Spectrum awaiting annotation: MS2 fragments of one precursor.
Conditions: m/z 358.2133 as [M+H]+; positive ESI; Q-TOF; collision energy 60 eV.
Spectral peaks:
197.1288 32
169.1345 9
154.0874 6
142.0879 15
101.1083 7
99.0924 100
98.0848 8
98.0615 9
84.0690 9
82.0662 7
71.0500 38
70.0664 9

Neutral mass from [M+H]+: 358.2133 - 1.0073 = 357.2060 Da.
Filtering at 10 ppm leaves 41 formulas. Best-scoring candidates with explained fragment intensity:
C13H27N9OS +0.3 ppm, 100%
C17H28FN3O4 -1.0 ppm, 100%
C20H27N3O3 +2.2 ppm, 100%
C14H28N7O2P +5.1 ppm, 100%
Tied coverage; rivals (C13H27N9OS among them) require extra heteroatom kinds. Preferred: C20H27N3O3, +2.2 ppm, RDBE 9.
Assign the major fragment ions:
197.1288 C10H17N2O2+, loss of C10H11NO
169.1345 C9H17N2O+, loss of C11H11NO2
142.0879 C7H12NO2+, loss of C13H16N2O
99.0924 C5H11N2+, loss of C15H17NO3
98.0848 C5H10N2+, loss of C15H18NO3
98.0615 C5H8NO+, loss of C15H20N2O2
84.0690 C4H8N2+, loss of C16H20NO3
71.0500 C4H7O+, loss of C16H21N3O2
70.0664 C4H8N+, loss of C16H20N2O3
The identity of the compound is O=C(CN1CCN(C(=O)C2CCCO2)CC1)N1CCc2ccccc2C1, formula C20H27N3O3.
